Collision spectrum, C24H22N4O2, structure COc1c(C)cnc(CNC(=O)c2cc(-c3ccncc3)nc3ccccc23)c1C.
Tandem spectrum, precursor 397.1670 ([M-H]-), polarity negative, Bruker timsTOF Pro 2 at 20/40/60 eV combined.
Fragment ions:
high [above 30% of base peak]: 205.078 [C14H9N2-] / 397.168 [C24H21N4O2-] | mid [5-30%]: 176.060 [C9H8N2O2-] / 204.068 [C14H8N2-] | low [below 5%]: 147.056 [C8H7N2O-]
CCS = 205.4
